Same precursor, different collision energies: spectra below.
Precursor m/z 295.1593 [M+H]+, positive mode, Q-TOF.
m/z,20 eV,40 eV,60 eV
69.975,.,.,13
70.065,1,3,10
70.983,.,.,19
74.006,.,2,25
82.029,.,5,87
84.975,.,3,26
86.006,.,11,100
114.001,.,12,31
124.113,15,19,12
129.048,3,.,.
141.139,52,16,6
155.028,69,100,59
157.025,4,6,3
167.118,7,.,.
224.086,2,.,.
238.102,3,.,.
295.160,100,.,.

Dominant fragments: 155.028 C6H7N2OS+; 141.139 C8H17N2+; 124.113 C8H14N+; 82.029 C4H4NO+. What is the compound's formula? C14H22N4OS. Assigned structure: Cc1nsc(NC)c1C(=O)NC1CCN(C2CC2)CC1.
